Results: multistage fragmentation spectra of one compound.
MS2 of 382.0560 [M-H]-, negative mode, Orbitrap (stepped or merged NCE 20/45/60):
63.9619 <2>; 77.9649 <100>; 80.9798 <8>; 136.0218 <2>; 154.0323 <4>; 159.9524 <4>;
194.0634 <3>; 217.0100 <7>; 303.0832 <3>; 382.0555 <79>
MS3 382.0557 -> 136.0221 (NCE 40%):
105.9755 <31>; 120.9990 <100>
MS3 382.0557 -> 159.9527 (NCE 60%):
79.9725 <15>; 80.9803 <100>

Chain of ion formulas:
C12H20N3O5S3- -(C5H14N2O5S2)-> C7H6NS-
C12H20N3O5S3- -(C8H18N2O3S)-> C4H2NO2S2-
Question: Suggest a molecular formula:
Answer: C12H21N3O5S3
Question: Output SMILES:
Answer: CCNC1CN(CCCOC)S(=O)(=O)c2sc(S(N)(=O)=O)cc21
Question: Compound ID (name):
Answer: Brinzolamide
